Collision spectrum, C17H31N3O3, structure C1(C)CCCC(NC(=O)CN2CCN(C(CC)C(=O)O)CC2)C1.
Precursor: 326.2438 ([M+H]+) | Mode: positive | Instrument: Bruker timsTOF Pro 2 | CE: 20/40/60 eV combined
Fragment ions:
Large, over 30%: 98.0856,326.2448. Medium, 5 to 30%: 139.1238,185.1293,280.2392. Small, up to 5%: 83.0617,97.0771,141.1392.
